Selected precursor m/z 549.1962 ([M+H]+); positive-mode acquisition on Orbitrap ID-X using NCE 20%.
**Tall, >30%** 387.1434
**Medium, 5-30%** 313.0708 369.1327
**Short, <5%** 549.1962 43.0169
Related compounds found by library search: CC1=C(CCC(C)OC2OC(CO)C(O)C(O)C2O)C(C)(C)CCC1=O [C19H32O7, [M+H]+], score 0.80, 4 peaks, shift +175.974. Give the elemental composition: C27H32O12. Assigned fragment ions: 387.1434 C21H23O7+, 369.1327 C21H21O6+, 313.0708 C17H13O6+. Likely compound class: Phenylpropanoids and polyketides > Flavonoids. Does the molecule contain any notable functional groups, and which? phenol, alcohol, methoxy, glycoside, benzene ring. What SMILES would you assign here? COc1ccc(-c2oc3c(CCC(C)(C)O)c(OC4OC(CO)C(O)C(O)C4O)cc(O)c3c(=O)c2O)cc1. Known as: Maohuoside A.
